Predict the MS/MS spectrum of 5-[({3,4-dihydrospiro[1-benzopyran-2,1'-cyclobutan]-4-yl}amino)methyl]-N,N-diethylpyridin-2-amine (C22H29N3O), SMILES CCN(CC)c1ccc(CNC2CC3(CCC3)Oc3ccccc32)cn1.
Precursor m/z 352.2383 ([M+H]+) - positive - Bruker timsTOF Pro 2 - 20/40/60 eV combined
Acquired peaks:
92.0495 53 C6H6N+
107.0608 51 C6H7N2+
121.0761 44 C7H9N2+
123.0916 45 C7H11N2+
135.0919 165 C8H11N2+
136.1005 64 C8H12N2+
137.1075 245 C8H13N2+
150.1026 92 C8H12N3+
163.1232 134 C10H15N2+
165.1391 999 C10H17N2+
188.1075 102 C12H14NO+
352.2388 834 C22H30N3O+
